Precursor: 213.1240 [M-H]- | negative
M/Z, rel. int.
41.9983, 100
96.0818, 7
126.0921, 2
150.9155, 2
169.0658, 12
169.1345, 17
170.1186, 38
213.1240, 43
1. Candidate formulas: C10H18N2O3 (-2.2 ppm)
2. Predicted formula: C10H18N2O3
3. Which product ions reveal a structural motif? 41.9983 = cyanate
4. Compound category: Fatty Acyls / Fatty acids and conjugates
5. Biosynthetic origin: Alkaloids; Histidine alkaloids
6. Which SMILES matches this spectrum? CC1NC(=O)NC1CCCCCC(=O)O
7. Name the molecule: d-Desthiobiotin
8. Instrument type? Orbitrap ID-X
9. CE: 30% (normalized)
